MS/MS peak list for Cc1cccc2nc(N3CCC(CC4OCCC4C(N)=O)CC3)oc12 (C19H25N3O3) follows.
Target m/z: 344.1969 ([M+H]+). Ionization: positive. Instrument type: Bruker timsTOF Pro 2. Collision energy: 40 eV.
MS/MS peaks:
161.0713 100 C9H9N2O+
327.1707 59 C19H23N2O3+
344.1970 58 C19H26N3O3+
213.1027 29 C13H13N2O+
259.1445 23 C15H19N2O2+
149.0713 14 C8H9N2O+
241.1342 9 C15H17N2O+
299.1741 6 C18H23N2O2+
215.1182 6 C13H15N2O+
187.0864 5 C11H11N2O+
93.0702 5 C7H9+
269.1645 5 C17H21N2O+
